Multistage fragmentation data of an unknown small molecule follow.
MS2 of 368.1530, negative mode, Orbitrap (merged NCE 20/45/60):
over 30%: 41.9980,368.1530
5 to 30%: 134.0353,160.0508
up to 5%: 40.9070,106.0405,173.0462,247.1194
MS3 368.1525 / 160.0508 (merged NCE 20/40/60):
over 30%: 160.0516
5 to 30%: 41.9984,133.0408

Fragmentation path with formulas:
C19H19FN5O2-, minus C11H13FN2O gives C8H6N3O-
1. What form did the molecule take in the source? [M-H]-
2. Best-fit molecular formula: C19H20FN5O2
3. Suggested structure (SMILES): Fc1ccc(-c2noc(-c3ccc(NCCN4CCOCC4)nc3)n2)cc1
4. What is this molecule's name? 5-[3-(4-FLUOROPHENYL)-1,2,4-OXADIAZOL-5-YL]-N-[2-(MORPHOLIN-4-YL)ETHYL]PYRIDIN-2-AMINE
